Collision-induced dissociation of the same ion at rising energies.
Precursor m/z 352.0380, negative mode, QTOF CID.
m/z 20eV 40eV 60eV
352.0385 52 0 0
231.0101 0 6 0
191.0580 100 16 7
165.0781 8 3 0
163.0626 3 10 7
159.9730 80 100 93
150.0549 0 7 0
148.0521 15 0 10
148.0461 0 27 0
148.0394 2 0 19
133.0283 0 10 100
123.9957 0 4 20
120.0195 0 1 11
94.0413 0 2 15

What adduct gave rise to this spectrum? [M-H]-. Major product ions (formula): 191.0580 C8H7N4O2-; 159.9730 C6H4Cl2N-; 148.0521 C7H6N3O-; 123.9957 C6H3ClN-; 120.0195 C5H2N3O-; 94.0413 C4H4N3-. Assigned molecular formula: C14H13Cl2N5O2. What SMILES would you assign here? CN(CC(=O)Nc1ccc(Cl)c(Cl)c1)C(=O)c1nccnc1N.
